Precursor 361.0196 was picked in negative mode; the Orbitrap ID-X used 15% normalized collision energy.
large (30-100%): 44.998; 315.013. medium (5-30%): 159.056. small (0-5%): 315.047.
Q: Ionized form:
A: [M+HCOO]-
Q: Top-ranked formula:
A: C15H13BrN2O
Q: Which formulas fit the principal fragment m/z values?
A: 315.013 C15H12BrN2O-; 159.056 C9H7N2O-
Q: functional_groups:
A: lactam; aniline nitrogen; benzene ring; aryl bromide
Q: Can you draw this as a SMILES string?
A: CC1(c2ccc(Br)cc2)NC(=O)c2ccccc2N1
